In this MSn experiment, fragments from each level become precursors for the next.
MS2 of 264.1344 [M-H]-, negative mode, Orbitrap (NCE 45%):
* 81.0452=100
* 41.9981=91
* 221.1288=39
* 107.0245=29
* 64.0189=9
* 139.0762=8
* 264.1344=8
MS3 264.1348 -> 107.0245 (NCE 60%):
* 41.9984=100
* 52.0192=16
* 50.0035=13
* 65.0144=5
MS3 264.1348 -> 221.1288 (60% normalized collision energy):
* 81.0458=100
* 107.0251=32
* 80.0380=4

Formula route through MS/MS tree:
C13H18N3O3- -(C8H15NO2)-> C5H3N2O-
C13H18N3O3- -(CHNO)-> C12H17N2O2-
Formula	C13H19N3O3
Smiles	CCC1CC(C(=O)Nc2c[nH]c(C(N)=O)c2)CCO1
